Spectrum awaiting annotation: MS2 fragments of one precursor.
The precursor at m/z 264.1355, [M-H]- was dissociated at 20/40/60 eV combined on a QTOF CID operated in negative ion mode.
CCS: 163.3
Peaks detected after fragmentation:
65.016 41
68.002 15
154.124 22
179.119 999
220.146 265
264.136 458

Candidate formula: C13H19N3O3
Canonical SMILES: C1CCCCC(C)(C(=O)Nc2cc(C(=O)O)[nH]n2)C1
